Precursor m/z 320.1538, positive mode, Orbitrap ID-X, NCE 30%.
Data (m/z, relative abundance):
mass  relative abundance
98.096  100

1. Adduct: [M+H]+
2. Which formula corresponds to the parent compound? C15H21N5OS
3. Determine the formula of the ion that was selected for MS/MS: C15H22N5OS+
4. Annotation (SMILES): COc1ccc(-c2nnc(SCCN3CCCC3)n2N)cc1
